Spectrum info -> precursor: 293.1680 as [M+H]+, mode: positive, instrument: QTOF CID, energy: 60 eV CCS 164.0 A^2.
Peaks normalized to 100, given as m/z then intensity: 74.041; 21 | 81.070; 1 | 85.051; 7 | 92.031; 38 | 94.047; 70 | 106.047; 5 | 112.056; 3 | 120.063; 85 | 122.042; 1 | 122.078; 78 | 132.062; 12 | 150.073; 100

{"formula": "C13H22F2N2O3", "smiles": "O=C(NCC1CCCCO1)C1COCCN1CC(F)F"}
